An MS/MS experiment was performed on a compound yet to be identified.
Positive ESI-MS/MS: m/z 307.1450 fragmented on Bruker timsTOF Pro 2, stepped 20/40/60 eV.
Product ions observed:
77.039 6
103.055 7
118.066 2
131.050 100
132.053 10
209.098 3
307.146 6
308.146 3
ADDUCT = [M+H-H2O]+
FORMULA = C19H20N2O3
SMILES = CN(Cc1cc2ccccc2o1)C(=O)NCc1ccccc1CO
NAME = 3-[(1-benzofuran-2-yl)methyl]-1-{[2-(hydroxymethyl)phenyl]methyl}-3-methylurea
